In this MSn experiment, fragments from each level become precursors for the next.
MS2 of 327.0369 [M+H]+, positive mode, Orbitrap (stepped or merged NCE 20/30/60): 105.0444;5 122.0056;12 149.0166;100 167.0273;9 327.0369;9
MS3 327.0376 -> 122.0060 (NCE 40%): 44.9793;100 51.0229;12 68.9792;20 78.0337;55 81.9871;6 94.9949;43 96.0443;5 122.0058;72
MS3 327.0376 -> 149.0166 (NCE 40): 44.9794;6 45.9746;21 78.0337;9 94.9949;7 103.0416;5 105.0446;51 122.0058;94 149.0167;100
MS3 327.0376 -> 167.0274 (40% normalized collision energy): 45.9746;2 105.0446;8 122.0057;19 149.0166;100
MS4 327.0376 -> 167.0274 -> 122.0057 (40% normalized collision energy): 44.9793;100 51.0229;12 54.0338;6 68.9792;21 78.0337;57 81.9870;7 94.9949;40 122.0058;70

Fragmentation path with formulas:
C15H11N4OS2+ -(C8H6N2OS)-> C7H5N2S+
What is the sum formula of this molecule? C15H10N4OS2
Which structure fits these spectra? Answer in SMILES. O=c1nc(SCc2cccc3nsnc23)[nH]c2ccccc12
